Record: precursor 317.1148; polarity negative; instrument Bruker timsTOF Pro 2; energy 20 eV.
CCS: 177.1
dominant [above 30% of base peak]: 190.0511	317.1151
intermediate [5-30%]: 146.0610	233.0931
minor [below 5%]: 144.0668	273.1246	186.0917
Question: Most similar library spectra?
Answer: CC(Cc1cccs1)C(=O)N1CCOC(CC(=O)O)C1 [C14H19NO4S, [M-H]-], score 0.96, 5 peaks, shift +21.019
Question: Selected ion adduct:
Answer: [M-H]-
Question: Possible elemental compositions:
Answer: C16H24ClFOS (+0.1 ppm), C11H21F3N2O3S (-1.3 ppm), C16H18N2O5 (+1.6 ppm), C7H17F3N8OS (+7.1 ppm), C13H22N2O5S (-9.0 ppm); 57 CHNOPSFCl formulas within 10 ppm
Question: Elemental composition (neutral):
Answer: C16H18N2O5
Question: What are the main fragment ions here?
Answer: 233.0931 C12H13N2O3-, 146.0610 C9H8NO-, 144.0668 C6H10NO3-
Question: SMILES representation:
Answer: C1COC(CC(=O)O)CN1C(=O)CN1Cc2ccccc2C1=O
Question: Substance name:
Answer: 2-{4-[2-(1-oxo-2,3-dihydro-1H-isoindol-2-yl)acetyl]morpholin-2-yl}acetic acid
